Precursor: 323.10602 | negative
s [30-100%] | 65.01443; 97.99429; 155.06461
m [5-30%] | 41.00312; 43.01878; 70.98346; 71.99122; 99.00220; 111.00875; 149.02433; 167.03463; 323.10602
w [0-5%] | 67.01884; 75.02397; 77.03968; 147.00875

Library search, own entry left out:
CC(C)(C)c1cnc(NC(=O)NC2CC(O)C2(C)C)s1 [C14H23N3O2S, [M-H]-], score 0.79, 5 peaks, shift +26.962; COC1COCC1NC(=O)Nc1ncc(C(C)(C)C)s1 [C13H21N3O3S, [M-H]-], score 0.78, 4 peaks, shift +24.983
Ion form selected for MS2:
[M-H]-
Which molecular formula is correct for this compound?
C15H20N2O4S
Which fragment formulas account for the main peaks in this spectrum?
167.03463 C8H7O4-; 155.06461 C7H11N2S-; 149.02433 C8H5O3-; 111.00875 C5H3O3-; 99.00220 C3H3N2S-; 97.99429 C3H2N2S-; 43.01878 C2H3O-; 41.00312 C2HO-
Proposed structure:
CC(C)(C)c1csc(NC(=O)C2C3CCC(O3)C2C(=O)O)n1
MS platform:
Orbitrap ID-X, MSn scans merged into one pseudo-MS2
Energy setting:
NCE 15/20/40/60 merged
